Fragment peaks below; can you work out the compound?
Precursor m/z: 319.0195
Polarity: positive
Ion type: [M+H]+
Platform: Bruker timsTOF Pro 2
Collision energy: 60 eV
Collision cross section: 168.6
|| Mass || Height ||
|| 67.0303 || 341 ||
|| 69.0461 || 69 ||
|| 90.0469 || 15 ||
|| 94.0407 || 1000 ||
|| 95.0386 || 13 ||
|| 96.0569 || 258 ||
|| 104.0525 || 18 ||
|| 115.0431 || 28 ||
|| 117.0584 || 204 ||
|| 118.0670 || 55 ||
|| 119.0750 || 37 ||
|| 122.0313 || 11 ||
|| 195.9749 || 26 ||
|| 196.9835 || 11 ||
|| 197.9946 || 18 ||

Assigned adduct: [M+H]+. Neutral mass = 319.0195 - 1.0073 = 318.0122 Da.
Allowing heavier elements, C13H11BrN4O fits at +1.9 ppm (RDBE 10).
Product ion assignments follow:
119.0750 C8H9N+, loss of C5H3BrN3O
118.0670 C8H8N+, loss of C5H4BrN3O
117.0584 C8H7N+, loss of C5H5BrN3O
96.0569 C4H6N3+, loss of C9H6BrNO
94.0407 C4H4N3+, loss of C9H8BrNO
Cleaved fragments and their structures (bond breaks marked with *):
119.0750 *c1ccc2c(c1)CCN2*
118.0670 *c1ccc2c(c1)CCN2*
117.0584 *c1ccc2c(c1)CCN2*
96.0569 *c1nccnc1N
So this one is 3-(5-bromo-2,3-dihydro-1H-indole-1-carbonyl)pyrazin-2-amine, C13H11BrN4O, with SMILES Nc1nccnc1C(=O)N1CCc2cc(Br)ccc21.
